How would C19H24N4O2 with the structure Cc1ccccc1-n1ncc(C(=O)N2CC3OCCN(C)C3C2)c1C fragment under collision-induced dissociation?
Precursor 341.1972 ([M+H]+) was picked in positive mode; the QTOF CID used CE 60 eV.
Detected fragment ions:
# abundant (over 30%)
130.0657; 199.0873 [C12H11N2O+]
# less abundant (5 to 30%)
91.0546 [C7H7+]; 103.0549; 132.0803; 144.0814; 155.0614 [C10H7N2+]; 156.0690 [C10H8N2+]; 158.0605; 159.0646; 171.0922 [C11H11N2+]; 184.0639 [C11H8N2O+]
